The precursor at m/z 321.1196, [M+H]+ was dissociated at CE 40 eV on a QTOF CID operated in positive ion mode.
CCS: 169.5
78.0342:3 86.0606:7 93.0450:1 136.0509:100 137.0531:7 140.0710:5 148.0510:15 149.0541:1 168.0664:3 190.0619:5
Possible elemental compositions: C14H16N4O5 (+0.8 ppm), C17H21ClN2S (+2.9 ppm), C15H17FN4OS (+5.0 ppm); 62 CHNOPSFCl formulas within 10 ppm. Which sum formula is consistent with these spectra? C14H16N4O5. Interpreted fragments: 190.0619 C9H8N3O2+; 148.0510 C7H6N3O+; 140.0710 C7H10NO2+; 136.0509 C6H6N3O+; 86.0606 C4H8NO+. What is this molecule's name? 4-(3-{3-oxo-2H,3H-[1,2,4]triazolo[4,3-a]pyridin-2-yl}propanoyl)morpholine-3-carboxylic acid. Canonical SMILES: O=C(O)C1COCCN1C(=O)CCn1nc2ccccn2c1=O.
